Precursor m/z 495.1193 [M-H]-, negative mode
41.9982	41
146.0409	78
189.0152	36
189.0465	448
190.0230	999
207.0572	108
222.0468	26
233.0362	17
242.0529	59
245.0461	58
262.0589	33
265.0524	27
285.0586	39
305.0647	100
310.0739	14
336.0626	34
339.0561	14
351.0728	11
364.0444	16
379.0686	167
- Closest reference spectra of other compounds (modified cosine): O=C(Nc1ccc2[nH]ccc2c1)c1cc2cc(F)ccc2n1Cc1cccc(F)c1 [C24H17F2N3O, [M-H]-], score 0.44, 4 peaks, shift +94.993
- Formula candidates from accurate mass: C24H16F4N6O2 (-1.0 ppm), C16H24Cl2F2N10S (+2.9 ppm), C12H19F6N10O3P (-3.6 ppm), C19H29Cl2F3O7 (+4.7 ppm); 237 CHNOPSFCl formulas within 5 ppm
- What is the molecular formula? C24H16F4N6O2
- Report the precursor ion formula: C24H15F4N6O2-
- What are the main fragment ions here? 242.0529 C13H6F2N3-, 190.0230 C6H3F3N3O-, 189.0465 C10H6FN2O-, 146.0409 C9H5FN-, 41.9982 CNO-
- Translate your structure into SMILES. Cc1c(NC(=O)c2cc(C(N)=O)nc3cc(F)ccc23)c(C(F)(F)F)nn1Cc1ccc(C#N)cc1
- Instrument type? Orbitrap ID-X
- Collision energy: NCE 45
